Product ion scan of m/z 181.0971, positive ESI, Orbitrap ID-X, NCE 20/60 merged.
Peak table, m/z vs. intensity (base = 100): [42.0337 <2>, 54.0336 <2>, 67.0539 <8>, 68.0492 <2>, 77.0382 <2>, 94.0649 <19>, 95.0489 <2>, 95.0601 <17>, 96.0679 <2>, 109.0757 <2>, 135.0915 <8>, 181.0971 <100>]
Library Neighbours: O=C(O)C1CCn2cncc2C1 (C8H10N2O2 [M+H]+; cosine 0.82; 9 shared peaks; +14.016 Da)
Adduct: [M+H]+
Neutral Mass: 180.0899
Formula: C9H12N2O2
Fragments: 135.0915 C8H11N2+; 95.0601 C5H7N2+; 94.0649 C6H8N+; 67.0539 C5H7+
Groups: carboxylic acid, imidazole
Smiles: Cc1ncc2n1CCC(C(=O)O)C2
